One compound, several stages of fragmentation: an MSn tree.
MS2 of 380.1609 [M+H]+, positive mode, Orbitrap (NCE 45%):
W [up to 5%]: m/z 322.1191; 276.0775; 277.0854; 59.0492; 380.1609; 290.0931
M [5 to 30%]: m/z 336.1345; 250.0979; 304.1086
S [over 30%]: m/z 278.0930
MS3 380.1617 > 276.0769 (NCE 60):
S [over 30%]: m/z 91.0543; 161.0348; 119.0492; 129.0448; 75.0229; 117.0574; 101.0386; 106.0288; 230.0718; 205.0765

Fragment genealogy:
C21H22N3O4+ -(C5H12O2)-> C16H10N3O2+
FORMULA	C21H21N3O4
SMILES	c1(OCCO)cc2c(Nc3cccc(C#C)c3)ncnc2cc1OCCOC
